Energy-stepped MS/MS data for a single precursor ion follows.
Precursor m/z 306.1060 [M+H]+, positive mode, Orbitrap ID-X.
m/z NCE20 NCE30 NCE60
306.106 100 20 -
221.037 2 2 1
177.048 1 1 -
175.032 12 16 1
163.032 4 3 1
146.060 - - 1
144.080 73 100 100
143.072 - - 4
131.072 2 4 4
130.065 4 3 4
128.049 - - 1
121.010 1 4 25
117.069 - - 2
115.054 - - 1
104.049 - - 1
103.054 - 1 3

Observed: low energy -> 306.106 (C18H16N3S+) base peak; high energy -> 144.080 (C10H10N+) base peak.
Formula	C18H15N3S
Smiles	Cc1cc2ccccc2n1Cc1nnc(-c2ccccc2)s1
